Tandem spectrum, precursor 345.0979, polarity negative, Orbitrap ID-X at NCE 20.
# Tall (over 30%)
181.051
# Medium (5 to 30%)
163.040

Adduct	[M-H]-
Candidate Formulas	C18H18O7 (-0.2 ppm), C9H20F2N6O2S2 (-1.6 ppm), C17H13F3N4O (+3.0 ppm), C11H24ClFN4OS2 (-3.6 ppm); 48 CHNOPSFCl formulas within 5 ppm
Formula	C18H18O7
Fragments	181.051 C9H9O4-, 163.040 C9H7O3-
Class	Phenylpropanoids and polyketides > Depsides and depsidones
Groups	carboxylic acid; ester; phenol; benzene ring
Name	4-(2,4-dihydroxy-3,5-dimethylbenzoyl)oxy-2-hydroxy-3,5-dimethylbenzoic acid
Smiles	Cc1cc(C(=O)Oc2c(C)cc(C(=O)O)c(O)c2C)c(O)c(C)c1O
